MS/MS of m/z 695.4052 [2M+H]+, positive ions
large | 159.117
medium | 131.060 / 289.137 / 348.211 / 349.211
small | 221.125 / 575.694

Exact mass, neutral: 347.1998. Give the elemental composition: C22H25N3O. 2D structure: Cc1cc(C)cc(C2(C(=O)N(C)Cc3nc4ccccc4[nH]3)CCC2)c1. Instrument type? Bruker timsTOF Pro 2. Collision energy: 60 eV. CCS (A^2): 266.7.
